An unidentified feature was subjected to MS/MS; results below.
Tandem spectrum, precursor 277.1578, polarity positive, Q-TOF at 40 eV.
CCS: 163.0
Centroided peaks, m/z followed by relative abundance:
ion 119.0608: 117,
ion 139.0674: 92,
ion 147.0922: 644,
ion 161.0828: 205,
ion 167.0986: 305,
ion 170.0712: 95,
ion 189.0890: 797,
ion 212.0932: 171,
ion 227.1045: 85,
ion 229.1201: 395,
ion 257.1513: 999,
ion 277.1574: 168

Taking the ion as [M+H]+, the neutral mass is 277.1578 - 1.0073 = 276.1505 Da.
14 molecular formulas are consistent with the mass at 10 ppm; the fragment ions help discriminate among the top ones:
C15H20F4 +1.5 ppm, 59%
C10H18F2N6O -1.8 ppm, 46%
C13H17FN6 +2.4 ppm, 93%
For C13H17FN6, m/z 161.0828 corresponds to C8H9N4+; C15H20F4 offers no such fragment.
Fragment-based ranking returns C13H17FN6; error = +2.4 ppm, RDBE = 8.
Which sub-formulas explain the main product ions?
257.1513 C13H17N6+, loss of hydrogen fluoride (FH)
229.1201 C11H13N6+, loss of C2H5F
212.0932 C11H10N5+, loss of C2H8FN
189.0890 C8H9N6+, loss of C5H9F
161.0828 C8H9N4+, loss of C5H9FN2
ID: CC1(F)CCCN(c2cc(-n3cccn3)nc(N)n2)C1  FORMULA: C13H17FN6
